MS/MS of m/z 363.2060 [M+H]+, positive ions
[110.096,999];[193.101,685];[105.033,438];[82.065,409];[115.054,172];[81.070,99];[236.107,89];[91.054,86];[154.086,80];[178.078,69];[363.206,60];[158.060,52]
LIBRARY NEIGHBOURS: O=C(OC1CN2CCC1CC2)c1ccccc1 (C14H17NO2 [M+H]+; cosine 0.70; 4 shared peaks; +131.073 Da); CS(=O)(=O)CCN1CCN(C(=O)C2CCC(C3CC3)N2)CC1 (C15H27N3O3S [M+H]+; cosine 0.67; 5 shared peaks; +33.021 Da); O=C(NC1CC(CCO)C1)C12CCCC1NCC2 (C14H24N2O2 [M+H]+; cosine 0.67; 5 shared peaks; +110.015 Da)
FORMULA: C23H26N2O2
PRECURSOR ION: C23H27N2O2+
RDBE: 12
SMILES: O=C(OC1CN2CCC1CC2)N1CCc2ccccc2C1c1ccccc1
NAME: Solifenacin
INSTRUMENT: Orbitrap ID-X
COLLISION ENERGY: NCE 45%
